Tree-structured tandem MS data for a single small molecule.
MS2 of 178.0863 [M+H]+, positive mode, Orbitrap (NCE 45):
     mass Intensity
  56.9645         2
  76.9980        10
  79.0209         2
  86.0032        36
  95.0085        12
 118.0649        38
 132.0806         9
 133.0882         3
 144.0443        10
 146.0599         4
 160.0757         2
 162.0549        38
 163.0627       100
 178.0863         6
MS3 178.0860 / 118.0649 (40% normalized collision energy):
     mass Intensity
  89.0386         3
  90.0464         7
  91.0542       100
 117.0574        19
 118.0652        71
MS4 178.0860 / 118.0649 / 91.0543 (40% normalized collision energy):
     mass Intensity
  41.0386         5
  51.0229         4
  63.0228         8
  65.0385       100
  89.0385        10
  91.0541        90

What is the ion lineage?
C10H12NO2+, minus C2H4O2 gives C8H8N+, minus CHN gives C7H7+
formula: C10H11NO2
smiles: C(=O)(O)c1ccc2c(c1)CCN2C
